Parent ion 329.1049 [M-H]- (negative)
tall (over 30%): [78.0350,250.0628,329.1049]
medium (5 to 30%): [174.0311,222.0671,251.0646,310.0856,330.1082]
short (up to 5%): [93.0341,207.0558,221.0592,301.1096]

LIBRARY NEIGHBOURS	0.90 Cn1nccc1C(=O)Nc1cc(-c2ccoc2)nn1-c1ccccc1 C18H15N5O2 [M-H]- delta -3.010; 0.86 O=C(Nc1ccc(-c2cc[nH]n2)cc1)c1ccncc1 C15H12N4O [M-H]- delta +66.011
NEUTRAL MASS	330.1117
CANDIDATE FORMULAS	C14H17F3N4S (-1.3 ppm), C19H14N4O2 (+1.5 ppm), C9H23N4O5PS (-1.5 ppm), C12H19FN6S2 (+7.6 ppm), C12H23FO7S (-8.1 ppm); 66 CHNOPSFCl formulas within 10 ppm
FORMULA	C19H14N4O2
SMILES	O=C(Nc1cc(-c2ccoc2)nn1-c1ccccc1)c1cccnc1
INSTRUMENT	Bruker timsTOF Pro 2
COLLISION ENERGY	40 eV
CCS	180.4
